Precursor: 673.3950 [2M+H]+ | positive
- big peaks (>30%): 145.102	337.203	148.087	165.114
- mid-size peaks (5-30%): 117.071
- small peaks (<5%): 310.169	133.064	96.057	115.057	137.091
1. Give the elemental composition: C20H24N4O
2. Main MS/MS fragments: 337.203 C20H25N4O+; 165.114 C8H13N4+; 148.087 C8H10N3+; 145.102 C11H13+; 133.064 C9H9O+; 117.071 C9H9+; 96.057 C4H6N3+
3. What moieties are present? amide; benzene ring; pyrrolidine
4. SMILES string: Cc1ccccc1C1(C(=O)N2CCCC2c2ccc(N)nn2)CCC1
5. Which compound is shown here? 6-{1-[1-(2-methylphenyl)cyclobutanecarbonyl]pyrrolidin-2-yl}pyridazin-3-amine
6. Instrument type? Bruker timsTOF Pro 2
7. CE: 60 eV
8. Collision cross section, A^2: 261.3
